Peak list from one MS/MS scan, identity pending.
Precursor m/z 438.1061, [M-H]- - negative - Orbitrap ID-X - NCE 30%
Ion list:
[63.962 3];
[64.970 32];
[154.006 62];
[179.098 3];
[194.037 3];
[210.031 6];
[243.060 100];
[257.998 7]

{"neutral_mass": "439.1133", "precursor_ion": "C20H22ClFN3O3S-", "fragments": "64.970 HO2S-", "formula": "C20H23ClFN3O3S", "rdbe": "10", "groups": "amide; aniline nitrogen; sulfonamide; benzene ring; piperazine; aryl fluoride; aryl chloride", "smiles": "O=C(NCCCS(=O)(=O)N1CCN(c2ccc(F)cc2)CC1)c1ccc(Cl)cc1"}
